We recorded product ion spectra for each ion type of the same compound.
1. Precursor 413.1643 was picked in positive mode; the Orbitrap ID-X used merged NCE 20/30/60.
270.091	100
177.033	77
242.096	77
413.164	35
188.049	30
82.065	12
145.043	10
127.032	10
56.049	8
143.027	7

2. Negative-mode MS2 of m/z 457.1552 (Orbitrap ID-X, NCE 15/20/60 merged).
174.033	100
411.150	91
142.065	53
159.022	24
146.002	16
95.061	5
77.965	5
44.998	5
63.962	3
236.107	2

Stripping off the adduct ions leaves 412.1570 from 413.1643 as [M+H]+; 412.1570 from 457.1552 as [M+HCOO]-.
Assigned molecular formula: C21H24N4O3S. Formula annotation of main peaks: from the [M+HCOO]- precursor, 411.150 C21H23N4O3S-; 95.061 C5H7N2-; 77.965 NO2S-; 63.962 O2S-. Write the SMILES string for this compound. CCn1cnc(S(=O)(=O)N2CCC(C(=O)Nc3cccc4ccccc34)CC2)c1. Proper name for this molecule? 1-[(1-ETHYL-1H-IMIDAZOL-4-YL)SULFONYL]-N-(NAPHTHALEN-1-YL)PIPERIDINE-4-CARBOXAMIDE.
